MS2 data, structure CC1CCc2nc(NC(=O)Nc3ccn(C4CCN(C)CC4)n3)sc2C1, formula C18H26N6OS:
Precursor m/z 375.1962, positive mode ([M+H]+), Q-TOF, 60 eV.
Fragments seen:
207.120 25
195.060 67
169.079 104
153.012 55
138.994 25
127.032 98
113.018 27
98.097 999
96.081 28
83.074 36
77.041 30
70.066 215
CCS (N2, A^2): 281.4
